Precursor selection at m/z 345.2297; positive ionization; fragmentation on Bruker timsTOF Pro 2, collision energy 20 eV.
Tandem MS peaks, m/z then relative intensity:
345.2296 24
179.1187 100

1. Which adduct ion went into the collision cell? [M+H]+
2. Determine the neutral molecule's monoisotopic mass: 344.2212
3. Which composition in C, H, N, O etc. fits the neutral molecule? C19H28N4O2
4. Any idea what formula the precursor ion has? C19H29N4O2+
5. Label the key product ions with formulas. 179.1187 C10H15N2O+
6. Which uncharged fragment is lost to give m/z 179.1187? C9H14N2O
7. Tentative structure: COCCn1ncc2c1C(NC(=O)c1cc(CC(C)C)c[nH]1)CCC2
8. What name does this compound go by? N-[1-(2-methoxyethyl)-4,5,6,7-tetrahydro-1H-indazol-7-yl]-4-(2-methylpropyl)-1H-pyrrole-2-carboxamide
